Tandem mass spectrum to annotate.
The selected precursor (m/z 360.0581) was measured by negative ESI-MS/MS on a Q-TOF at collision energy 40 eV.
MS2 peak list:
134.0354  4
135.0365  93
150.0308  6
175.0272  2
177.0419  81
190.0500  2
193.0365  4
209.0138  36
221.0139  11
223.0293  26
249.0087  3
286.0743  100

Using [M-H]-, the arithmetic 360.0581 + 1.0073 gives 361.0654 Da for M.
With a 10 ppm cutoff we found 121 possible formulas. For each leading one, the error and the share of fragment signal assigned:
C14H19NO6S2 0.0 ppm, 100%
C10H15F4N5OS2 -0.1 ppm, 100%
C12H13F2N5O4S -0.7 ppm, 100%
C15H12FN5O3S +2.5 ppm, 100%
C13H14F3N5S2 +3.1 ppm, 100%
Fragment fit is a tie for C15H12FN5O3S and C14H19NO6S2. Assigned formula C15H12FN5O3S (+2.5 ppm, RDBE 12).
Interpreting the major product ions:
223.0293 C8H7N4O2S-, loss of C7H4FNO
221.0139 C8H5N4O2S-, loss of C7H6FNO
209.0138 C7H5N4O2S-, loss of C8H6FNO
177.0419 C7H5N4O2-, loss of C8H6FNOS
Assign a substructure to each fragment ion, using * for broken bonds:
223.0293 *CSc1nc2nc(O)c(C)nc2c(=O)[nH]1
221.0139 *CSc1nc2nc(O)c(C)nc2c(=O)[nH]1
209.0138 *Sc1nc2nc(O)c(C)nc2c(=O)[nH]1
177.0419 *c1nc2nc(O)c(C)nc2c(=O)[nH]1
The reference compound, Cc1nc2c(=O)[nH]c(SCC(=O)Nc3ccc(F)cc3)nc2nc1O, has the formula C15H12FN5O3S.
